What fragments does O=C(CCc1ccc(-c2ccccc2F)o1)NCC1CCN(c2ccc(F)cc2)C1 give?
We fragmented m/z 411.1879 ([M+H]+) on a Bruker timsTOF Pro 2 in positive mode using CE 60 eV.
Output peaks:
Dominant (over 30%): m/z 175.056
Intermediate (5 to 30%): m/z 122.040	123.025	124.056	127.055	146.053	147.060	150.072	176.088	178.103
Minor (up to 5%): m/z 95.029	136.056	163.079	164.087
Collision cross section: 188.3
